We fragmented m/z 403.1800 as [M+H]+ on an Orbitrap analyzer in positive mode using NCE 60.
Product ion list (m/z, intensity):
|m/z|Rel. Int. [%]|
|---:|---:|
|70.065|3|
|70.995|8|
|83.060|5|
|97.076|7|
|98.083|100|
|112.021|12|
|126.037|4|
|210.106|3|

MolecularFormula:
C20H26N4O3S
List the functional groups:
ester, amide, tertiary amine, benzene ring, piperazine, thiazole
Deduced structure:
CCOC(=O)c1ccccc1NC(=O)CN1CCN(Cc2csc(C)n2)CC1
